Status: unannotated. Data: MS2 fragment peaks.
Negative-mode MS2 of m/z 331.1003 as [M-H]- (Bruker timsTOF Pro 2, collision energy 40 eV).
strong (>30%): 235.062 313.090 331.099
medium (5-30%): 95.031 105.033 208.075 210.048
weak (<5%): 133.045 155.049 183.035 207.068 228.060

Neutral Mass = 332.1073
Precursor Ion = C19H12FN4O-
Fragments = 313.090 C19H10FN4-, 235.062 C13H7N4O-, 207.068 C12H7N4-, 105.033 C7H5O-, 95.031 C6H4F-
Neutral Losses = H2O (water) to 313.090
Formula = C19H13FN4O
Rdbe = 15
Groups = amide, benzene ring, imidazole, pyrimidine, aryl fluoride
Smiles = O=C(Nc1c(-c2ccccc2)nc2ncccn12)c1ccc(F)cc1
